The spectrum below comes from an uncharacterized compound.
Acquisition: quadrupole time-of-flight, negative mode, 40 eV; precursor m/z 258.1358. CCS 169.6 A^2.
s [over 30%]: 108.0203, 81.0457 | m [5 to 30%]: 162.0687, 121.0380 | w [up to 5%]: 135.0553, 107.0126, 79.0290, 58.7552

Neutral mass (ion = [M-H]-): 258.1358 + 1.0073 = 259.1431 Da.
9 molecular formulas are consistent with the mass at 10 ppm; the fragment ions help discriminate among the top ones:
C13H17N5O -0.9 ppm, 99%
C10H18FN5O2 -5.3 ppm, 99%
C11H22N3O2P -7.3 ppm, 96%
Parsimony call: C13H17N5O (-0.9 ppm, RDBE 8) beats C10H18FN5O2, which covers the fragments equally but needs more heteroatom kinds.
So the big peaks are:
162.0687 C8H8N3O-, loss of C5H8N2
135.0553 C7H7N2O-, loss of C6H9N3
108.0203 C4H2N3O-, loss of C9H14N2
107.0126 C4HN3O-, loss of C9H15N2
81.0457 C4H5N2-, loss of C9H11N3O
79.0290 C4H3N2-, loss of C9H13N3O
With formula C13H17N5O, the structure that explains the spectrum is Cc1cnn(CC(=O)Nc2cnn(CC3CC3)c2)c1.
